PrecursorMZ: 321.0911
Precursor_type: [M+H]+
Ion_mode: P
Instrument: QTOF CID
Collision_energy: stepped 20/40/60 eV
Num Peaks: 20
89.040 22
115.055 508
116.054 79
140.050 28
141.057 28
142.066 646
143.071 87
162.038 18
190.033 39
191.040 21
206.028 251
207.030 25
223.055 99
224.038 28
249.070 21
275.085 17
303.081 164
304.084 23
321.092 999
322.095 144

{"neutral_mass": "320.0831", "precursor_ion": "C15H17N2O4S+", "fragments": "303.081 C15H15N2O3S+, 223.055 C10H11N2O2S+, 206.028 C10H8NO2S+, 190.033 C10H8NOS+, 142.066 C10H8N+", "neutral_losses": "H2O (water) to 303.081", "formula": "C15H16N2O4S", "rdbe": "9", "groups": "carboxylic acid, sulfonamide, benzene ring, pyridine", "smiles": "n1cc(C)cc2cccc(S(=O)(=O)NC3CC(C(=O)O)C3)c12", "name": "3-(3-methylquinoline-8-sulfonamido)cyclobutane-1-carboxylic acid"}
